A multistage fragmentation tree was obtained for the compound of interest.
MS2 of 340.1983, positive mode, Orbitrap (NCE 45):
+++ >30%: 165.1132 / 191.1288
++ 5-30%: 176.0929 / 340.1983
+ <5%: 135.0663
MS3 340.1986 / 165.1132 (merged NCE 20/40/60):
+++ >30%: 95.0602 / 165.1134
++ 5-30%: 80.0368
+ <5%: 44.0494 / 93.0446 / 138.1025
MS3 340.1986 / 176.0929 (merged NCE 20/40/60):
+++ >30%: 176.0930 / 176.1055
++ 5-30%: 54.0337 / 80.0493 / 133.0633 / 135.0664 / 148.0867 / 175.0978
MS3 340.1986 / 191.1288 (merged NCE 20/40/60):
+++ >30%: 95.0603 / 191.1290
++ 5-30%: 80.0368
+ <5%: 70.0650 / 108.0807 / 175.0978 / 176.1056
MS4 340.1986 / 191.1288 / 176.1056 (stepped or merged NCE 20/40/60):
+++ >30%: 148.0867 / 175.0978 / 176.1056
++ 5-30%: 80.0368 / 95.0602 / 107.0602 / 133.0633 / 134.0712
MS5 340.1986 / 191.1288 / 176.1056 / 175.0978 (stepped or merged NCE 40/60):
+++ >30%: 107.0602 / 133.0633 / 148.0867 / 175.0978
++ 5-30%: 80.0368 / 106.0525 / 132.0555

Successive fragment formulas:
C16H22N9+, minus C8H9N5 gives C8H13N4+
C16H22N9+, minus C8H12N4 gives C8H10N5+
C16H22N9+, minus C6H7N5 gives C10H15N4+, minus CH3 gives C9H12N4+, minus H gives C9H11N4+
1. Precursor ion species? [M+H]+
2. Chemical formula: C16H21N9
3. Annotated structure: Cc1nnc2ccc(N3CCN(c4cc(N(C)C)ncn4)CC3)nn12
